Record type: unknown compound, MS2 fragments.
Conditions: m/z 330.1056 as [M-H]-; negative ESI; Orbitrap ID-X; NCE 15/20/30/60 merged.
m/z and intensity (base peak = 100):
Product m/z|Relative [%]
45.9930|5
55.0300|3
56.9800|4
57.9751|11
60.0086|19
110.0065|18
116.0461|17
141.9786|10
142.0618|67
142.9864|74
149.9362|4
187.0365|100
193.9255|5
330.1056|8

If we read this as [M-H]-, the neutral should be 330.1056 + 1.0073 = 331.1129 Da.
Neutral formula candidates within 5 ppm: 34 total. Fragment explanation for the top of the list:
C8H17F3N7O2P -1.4 ppm, 58%
C12H21N5O2S2 -2.4 ppm, 97%
C12H13N9O3 -3.8 ppm, 63%
C10H20F3N5S2 +5.0 ppm, 65%
No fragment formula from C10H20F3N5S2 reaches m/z 142.0618, yet C12H21N5O2S2 explains it as C5H8N3O2-.
Fragment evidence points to C12H21N5O2S2; deviation -2.4 ppm, 5 rings plus double bonds.
Fragment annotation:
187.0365 C7H11N2S2-, loss of C5H9N3O2
142.9864 C5H5NS2-, loss of C7H15N4O2
142.0618 C5H8N3O2-, loss of C7H12N2S2
141.9786 C5H4NS2-, loss of C7H16N4O2
116.0461 C3H6N3O2-, loss of C9H14N2S2
110.0065 C5H4NS-, loss of C7H16N4O2S
56.9800 C2HS-, loss of C10H19N5O2S
55.0300 C2H3N2-, loss of C10H17N3O2S2
45.9930 NO2-, loss of C12H20N4S2
Possible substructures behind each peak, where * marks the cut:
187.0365 *SCc1csc(CN(C)C)n1
142.0618 *CCNC(=C[N+](=O)[O-])NC
116.0461 *NC(=C[N+](=O)[O-])NC
110.0065 *Cc1csc(C*)n1
Class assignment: Azoles / Thiazoles
This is Axid Ar (C12H21N5O2S2): CNC(=C[N+](=O)[O-])NCCSCc1csc(CN(C)C)n1
